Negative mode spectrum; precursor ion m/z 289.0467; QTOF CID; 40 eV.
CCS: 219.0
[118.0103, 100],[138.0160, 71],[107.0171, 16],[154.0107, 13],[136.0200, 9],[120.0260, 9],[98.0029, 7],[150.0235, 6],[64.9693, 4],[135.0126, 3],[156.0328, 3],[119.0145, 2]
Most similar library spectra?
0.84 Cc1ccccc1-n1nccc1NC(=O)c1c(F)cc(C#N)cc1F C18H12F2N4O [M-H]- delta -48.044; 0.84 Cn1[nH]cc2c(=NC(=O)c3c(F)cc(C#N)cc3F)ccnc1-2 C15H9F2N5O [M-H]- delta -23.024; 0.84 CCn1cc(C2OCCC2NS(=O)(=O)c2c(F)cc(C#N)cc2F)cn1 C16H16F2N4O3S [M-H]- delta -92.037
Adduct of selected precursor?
[M-H]-
Which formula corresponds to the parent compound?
C11H12F2N2O3S
Fragment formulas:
138.0160 C7H2F2N-; 120.0260 C7H3FN-; 118.0103 C7HFN-; 107.0171 C3H7O2S-; 98.0029 C7N-
Name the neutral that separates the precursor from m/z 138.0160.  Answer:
C4H9NO3S
Which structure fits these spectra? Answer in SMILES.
CCC(CO)NS(=O)(=O)c1c(F)cc(C#N)cc1F
